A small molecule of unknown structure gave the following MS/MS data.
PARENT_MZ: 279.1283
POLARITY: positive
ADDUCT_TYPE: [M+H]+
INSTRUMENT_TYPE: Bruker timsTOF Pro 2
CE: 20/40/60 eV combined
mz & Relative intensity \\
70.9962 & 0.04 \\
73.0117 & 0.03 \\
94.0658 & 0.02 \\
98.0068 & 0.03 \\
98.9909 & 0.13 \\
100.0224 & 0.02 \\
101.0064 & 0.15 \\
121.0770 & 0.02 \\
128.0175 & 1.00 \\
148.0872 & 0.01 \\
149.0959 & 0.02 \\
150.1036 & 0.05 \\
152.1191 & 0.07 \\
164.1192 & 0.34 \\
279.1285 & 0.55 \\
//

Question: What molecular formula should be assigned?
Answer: C13H18N4OS
Question: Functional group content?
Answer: methoxy; aniline nitrogen; pyrimidine
Question: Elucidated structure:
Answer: CCc1cc(C)nc(N(C)Cc2csnc2OC)n1
